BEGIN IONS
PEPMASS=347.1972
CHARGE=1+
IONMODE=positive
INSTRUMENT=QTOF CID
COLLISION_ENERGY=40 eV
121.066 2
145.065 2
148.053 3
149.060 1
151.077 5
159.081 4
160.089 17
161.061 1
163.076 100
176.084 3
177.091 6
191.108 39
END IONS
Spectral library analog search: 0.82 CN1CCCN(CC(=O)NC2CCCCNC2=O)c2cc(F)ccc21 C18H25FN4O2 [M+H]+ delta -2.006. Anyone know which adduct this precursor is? [M+H]+. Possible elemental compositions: C12H26N8O2S (-0.1 ppm), C19H26N2O4 (+1.9 ppm), C13H28F2N2O6 (-4.7 ppm), C10H25F3N8S (+7.0 ppm); 38 CHNOPSFCl formulas within 10 ppm. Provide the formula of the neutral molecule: C19H26N2O4. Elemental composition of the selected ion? C19H27N2O4+. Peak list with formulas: 191.108 C12H15O2+, 163.076 C10H11O2+, 160.089 C11H12O+. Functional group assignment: amide; lactam; methoxy; benzene ring. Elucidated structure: COc1ccc(C2(C(=O)NC3CCC(=O)NC3C)CCC2)cc1OC.
